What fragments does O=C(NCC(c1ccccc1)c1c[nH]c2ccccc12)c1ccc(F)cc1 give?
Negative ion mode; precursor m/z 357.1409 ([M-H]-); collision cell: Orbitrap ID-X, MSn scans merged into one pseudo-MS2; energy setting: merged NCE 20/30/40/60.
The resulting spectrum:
{"mz_values": [357.1385,220.0756,138.0350,41.9981,132.0448,206.0963,205.0884,192.0809],
 "intensity_values": [100,96,89,87,21,17,16,11]}
